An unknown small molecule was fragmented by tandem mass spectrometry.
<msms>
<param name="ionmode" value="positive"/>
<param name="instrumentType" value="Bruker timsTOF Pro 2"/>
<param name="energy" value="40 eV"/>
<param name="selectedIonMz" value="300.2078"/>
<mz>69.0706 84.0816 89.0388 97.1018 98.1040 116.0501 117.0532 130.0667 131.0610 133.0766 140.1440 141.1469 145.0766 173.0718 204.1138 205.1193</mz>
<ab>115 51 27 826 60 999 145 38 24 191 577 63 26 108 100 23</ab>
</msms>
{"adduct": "[M+H]+", "neutral_mass": "299.1998", "precursor_ion": "C18H26N3O+", "fragments": "140.1440 C9H18N+, 116.0501 C8H6N+, 97.1018 C7H13+", "formula": "C18H25N3O", "rdbe": "8", "groups": "amide, tertiary amine, nitrile, benzene ring", "smiles": "CC1CCCC(N(C)CC(=O)NCc2ccc(C#N)cc2)C1"}
